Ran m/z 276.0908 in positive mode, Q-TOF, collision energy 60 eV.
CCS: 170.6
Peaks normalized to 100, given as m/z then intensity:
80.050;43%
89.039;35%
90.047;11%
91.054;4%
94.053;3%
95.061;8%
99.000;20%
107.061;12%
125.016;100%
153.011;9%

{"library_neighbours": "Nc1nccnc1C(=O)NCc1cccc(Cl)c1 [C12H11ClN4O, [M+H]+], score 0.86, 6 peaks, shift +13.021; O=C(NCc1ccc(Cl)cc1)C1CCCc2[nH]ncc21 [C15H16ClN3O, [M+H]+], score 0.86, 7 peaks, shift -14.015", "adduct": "[M+H]+", "neutral_mass": "275.0825", "formula": "C14H14ClN3O", "diagnostic_ions": "125.016 = chlorobenzyl", "smiles": "Cc1ccc(Cl)cc1C(=O)N1CCc2nc[nH]c2C1"}
